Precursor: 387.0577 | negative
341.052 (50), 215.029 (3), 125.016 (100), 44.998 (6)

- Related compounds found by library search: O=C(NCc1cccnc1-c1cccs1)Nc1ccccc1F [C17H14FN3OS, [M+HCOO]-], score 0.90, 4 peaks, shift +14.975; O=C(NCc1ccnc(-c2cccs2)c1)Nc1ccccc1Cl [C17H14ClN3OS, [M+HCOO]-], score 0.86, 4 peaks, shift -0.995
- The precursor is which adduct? [M+HCOO]-
- Formulas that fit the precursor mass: C18H15ClN2OS (+0.4 ppm), C12H19FO6S2 (-3.5 ppm), C15H13ClF2N2O3 (+3.6 ppm); 60 CHNOPSFCl formulas within 5 ppm
- Give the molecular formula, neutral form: C18H15ClN2OS
- Which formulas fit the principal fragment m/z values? 341.052 C18H14ClN2OS-; 125.016 C7H6Cl-
- What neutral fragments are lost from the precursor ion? CH2O2 (formic acid from the adduct) to 341.052
- What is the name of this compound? 2-(4-chlorophenyl)-N-[3-(2-methyl-1,3-thiazol-4-yl)phenyl]acetamide
- Which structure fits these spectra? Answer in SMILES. Cc1nc(-c2cccc(NC(=O)Cc3ccc(Cl)cc3)c2)cs1
- Instrument: Orbitrap ID-X, MSn scans merged into one pseudo-MS2
- Energy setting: merged NCE 15/20/40/60
